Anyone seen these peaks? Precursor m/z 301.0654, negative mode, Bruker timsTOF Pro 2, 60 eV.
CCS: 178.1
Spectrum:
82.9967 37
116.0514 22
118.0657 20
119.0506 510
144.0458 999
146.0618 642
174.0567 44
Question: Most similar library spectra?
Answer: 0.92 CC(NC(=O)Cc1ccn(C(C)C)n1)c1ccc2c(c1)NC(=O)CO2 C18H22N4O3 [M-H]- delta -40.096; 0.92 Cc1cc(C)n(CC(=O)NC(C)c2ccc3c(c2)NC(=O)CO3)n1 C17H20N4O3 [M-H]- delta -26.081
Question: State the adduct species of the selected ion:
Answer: [M-H]-
Question: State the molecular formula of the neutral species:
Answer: C15H14N2O3S
Question: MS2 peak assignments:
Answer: 174.0567 C10H8NO2-; 146.0618 C9H8NO-; 144.0458 C9H6NO-; 119.0506 C8H7O-; 82.9967 C4H3S-
Question: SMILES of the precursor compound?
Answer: O1CC(=O)Nc2cc(C(C)NC(=O)c3cccs3)ccc21
